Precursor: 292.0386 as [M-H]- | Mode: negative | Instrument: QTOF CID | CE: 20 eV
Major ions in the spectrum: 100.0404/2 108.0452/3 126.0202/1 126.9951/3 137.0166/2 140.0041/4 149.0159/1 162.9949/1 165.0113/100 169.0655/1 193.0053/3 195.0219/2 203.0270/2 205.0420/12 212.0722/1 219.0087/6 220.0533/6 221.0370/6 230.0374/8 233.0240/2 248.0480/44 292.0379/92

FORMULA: C14H12ClNO4
SMILES: O=C(NC1(C(=O)O)CC1)C1=Cc2cc(Cl)ccc2OC1
